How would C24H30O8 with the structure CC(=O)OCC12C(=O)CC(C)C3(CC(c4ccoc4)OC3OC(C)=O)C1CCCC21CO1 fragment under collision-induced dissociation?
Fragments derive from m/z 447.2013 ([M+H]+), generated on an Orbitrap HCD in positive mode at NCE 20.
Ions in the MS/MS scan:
101.0029/107,
145.0646/104,
163.0752/317,
279.1390/141,
281.1542/251,
297.1491/999,
299.1655/251,
309.1489/250,
315.1587/99,
327.1595/596,
345.1702/168,
369.2043/554
